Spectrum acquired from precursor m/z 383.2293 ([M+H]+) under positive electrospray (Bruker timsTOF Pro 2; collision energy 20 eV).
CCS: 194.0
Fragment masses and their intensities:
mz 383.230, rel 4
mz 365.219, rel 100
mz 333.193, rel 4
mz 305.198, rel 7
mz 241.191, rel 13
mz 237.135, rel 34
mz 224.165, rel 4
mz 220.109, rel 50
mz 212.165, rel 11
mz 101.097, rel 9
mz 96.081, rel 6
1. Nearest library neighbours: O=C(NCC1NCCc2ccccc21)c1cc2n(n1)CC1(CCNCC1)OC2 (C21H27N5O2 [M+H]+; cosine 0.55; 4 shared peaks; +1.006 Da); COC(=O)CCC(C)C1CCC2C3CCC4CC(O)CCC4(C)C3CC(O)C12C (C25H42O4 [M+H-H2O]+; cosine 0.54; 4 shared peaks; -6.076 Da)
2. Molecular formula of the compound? C18H30N4O5
3. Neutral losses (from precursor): H2O (water) to 365.219
4. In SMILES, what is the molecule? COC(CC(C)C)C(=O)NCC1(O)CCN(C(=O)Cc2nonc2C)CC1
